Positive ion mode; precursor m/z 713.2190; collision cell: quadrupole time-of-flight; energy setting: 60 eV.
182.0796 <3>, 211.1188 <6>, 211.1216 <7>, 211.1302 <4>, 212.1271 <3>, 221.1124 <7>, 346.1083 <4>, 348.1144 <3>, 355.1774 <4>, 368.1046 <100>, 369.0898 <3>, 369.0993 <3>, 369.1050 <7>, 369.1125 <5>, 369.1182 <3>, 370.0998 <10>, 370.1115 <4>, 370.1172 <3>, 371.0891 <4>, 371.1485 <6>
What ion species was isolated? [2M+Na]+. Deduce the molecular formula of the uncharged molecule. C17H19N3O3S. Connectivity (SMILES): CCn1c2ccccc2c2cc(NC(=O)CNS(C)(=O)=O)ccc21.
